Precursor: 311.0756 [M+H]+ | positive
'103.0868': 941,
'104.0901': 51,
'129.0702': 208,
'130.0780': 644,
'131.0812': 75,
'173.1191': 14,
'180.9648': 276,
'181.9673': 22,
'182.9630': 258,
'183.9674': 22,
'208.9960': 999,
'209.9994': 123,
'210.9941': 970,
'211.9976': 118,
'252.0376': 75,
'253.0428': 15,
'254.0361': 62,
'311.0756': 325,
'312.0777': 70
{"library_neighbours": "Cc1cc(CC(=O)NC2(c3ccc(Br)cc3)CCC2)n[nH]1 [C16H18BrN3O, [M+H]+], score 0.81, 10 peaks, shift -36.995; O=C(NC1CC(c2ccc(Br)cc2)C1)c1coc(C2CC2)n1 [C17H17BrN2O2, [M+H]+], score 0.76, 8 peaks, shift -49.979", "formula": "C14H19BrN2O", "fragments": "252.0376 C12H15BrN+, 208.9960 C10H10Br+, 180.9648 C8H6Br+, 130.0780 C10H10+, 129.0702 C10H9+, 103.0868 C4H11N2O+", "smiles": "CNC(=O)CN(C)CC1(c2ccc(Br)cc2)CC1", "instrument": "Bruker timsTOF Pro 2", "collision_energy": "20 eV", "ccs": "163.8"}
